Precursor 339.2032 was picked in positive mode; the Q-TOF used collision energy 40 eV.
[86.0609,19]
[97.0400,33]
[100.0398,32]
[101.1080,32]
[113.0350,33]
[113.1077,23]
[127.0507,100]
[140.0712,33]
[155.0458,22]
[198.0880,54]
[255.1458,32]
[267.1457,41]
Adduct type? [M+H]+. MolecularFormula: C16H26N4O4. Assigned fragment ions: 267.1457 C12H19N4O3+; 198.0880 C8H12N3O3+; 140.0712 C7H10NO2+; 127.0507 C5H7N2O2+; 97.0400 C4H5N2O+. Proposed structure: Cc1noc(COCC(=O)N2CCN(C3CCOCC3)CC2C)n1.
